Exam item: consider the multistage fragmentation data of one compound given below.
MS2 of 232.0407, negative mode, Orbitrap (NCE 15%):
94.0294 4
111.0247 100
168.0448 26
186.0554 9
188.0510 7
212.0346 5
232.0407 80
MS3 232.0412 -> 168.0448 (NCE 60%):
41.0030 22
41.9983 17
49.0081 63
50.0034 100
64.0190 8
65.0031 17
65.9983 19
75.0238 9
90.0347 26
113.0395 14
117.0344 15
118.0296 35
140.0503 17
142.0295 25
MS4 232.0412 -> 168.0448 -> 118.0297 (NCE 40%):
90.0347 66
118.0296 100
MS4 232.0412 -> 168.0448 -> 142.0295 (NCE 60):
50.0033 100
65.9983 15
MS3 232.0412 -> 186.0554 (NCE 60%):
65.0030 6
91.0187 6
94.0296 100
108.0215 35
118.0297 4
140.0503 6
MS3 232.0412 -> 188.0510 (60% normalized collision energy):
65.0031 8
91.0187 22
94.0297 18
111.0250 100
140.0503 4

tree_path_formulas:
C12H7FNO3- -(CHFO2)-> C11H6NO- -(C4H2)-> C7H4NO-
C12H7FNO3- -(CHFO2)-> C11H6NO- -(C2H2)-> C9H4NO-
C12H7FNO3- -(CO2)-> C11H7FNO-
- How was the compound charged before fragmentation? [M-H]-
- Composition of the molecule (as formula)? C12H8FNO3
- Assigned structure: O=C(O)c1ccnc(Oc2ccccc2F)c1
